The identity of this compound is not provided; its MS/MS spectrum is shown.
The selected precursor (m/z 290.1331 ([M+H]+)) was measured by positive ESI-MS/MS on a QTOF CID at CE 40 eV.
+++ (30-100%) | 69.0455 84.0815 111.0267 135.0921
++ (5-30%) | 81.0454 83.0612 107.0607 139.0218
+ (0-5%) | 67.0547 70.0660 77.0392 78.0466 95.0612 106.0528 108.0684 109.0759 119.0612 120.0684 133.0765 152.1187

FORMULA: C15H19N3OS
SMILES: O=C(Cc1ccc(C)s1)N1CCCCC1c1ncc[nH]1
